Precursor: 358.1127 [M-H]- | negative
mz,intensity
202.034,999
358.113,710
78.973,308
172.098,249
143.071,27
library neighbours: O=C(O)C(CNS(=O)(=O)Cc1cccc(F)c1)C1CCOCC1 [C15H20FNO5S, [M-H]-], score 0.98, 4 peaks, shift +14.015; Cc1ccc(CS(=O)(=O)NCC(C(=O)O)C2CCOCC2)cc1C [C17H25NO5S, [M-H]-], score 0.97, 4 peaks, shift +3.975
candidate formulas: C16H22FNO5S (-0.8 ppm), C10H22ClN5O7 (-2.2 ppm), C15H21NO9 (-4.6 ppm), C20H22FNS2 (+6.1 ppm); 84 CHNOPSFCl formulas within 10 ppm
formula: C16H22FNO5S
fragments: 202.034 C8H9FNO2S-; 172.098 C8H14NO3-; 78.973 HNO2S-
rdbe: 6
smiles: S(=O)(=O)(Cc1ccc(C)c(F)c1)NCC(C(=O)O)C1CCOCC1
instrument: Bruker timsTOF Pro 2
collision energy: 20/40/60 eV combined
ccs: 182.2
